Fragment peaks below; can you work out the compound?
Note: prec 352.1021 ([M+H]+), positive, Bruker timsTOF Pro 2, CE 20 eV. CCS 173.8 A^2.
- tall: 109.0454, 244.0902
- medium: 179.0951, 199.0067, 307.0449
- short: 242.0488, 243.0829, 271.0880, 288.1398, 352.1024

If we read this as [M+H]+, the neutral should be 352.1021 - 1.0073 = 351.0948 Da.
Of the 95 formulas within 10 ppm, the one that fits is C17H18FNO4S (+2.2 ppm, RDBE 9).
Annotated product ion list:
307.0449 C15H12FO4S+, loss of dimethylamine or ethylamine (C2H7N)
199.0067 C8H7O4S+, loss of C9H12FN
109.0454 C7H6F+, loss of C10H13NO4S; fluorobenzyl
Each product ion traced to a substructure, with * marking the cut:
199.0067 *S(=O)(=O)c1ccc2c(c1)OCCO2
109.0454 *Cc1cccc(F)c1
The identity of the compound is CCN(Cc1cccc(F)c1)S(=O)(=O)c1ccc2c(c1)OCCO2, formula C17H18FNO4S.
